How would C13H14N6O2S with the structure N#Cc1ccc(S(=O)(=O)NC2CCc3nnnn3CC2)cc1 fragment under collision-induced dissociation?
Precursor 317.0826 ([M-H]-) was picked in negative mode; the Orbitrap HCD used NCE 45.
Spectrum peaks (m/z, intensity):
peak_mz: 118.0293 ab: 100, peak_mz: 102.0344 ab: 73 ann: C7H4N-, peak_mz: 165.9961 ab: 55 ann: C7H4NO2S-, peak_mz: 117.0453 ab: 41, peak_mz: 116.0500 ab: 30, peak_mz: 181.0070 ab: 19 ann: C7H5N2O2S-, peak_mz: 143.0607 ab: 13, peak_mz: 44.9978 ab: 11, peak_mz: 41.0140 ab: 9, peak_mz: 171.0923 ab: 7, peak_mz: 146.0242 ab: 5
